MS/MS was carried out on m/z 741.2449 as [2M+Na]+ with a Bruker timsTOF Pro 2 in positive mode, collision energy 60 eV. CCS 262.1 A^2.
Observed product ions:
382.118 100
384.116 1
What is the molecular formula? C18H18FN3O4
Fragment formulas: 382.118 C18H18FN3NaO4+
